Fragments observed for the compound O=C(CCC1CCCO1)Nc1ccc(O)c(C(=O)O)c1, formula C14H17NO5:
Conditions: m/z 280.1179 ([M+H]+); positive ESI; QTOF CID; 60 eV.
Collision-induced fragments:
strong (>30%): 106.0292 [C6H4NO+] 134.0243 [C7H4NO2+]
medium (5-30%): 78.0340 [C5H4N+] 79.0545 [C6H7+] 80.0133 [C4H2NO+] 81.0701 [C6H9+] 85.0286 [C4H5O2+] 108.0446 [C6H6NO+]
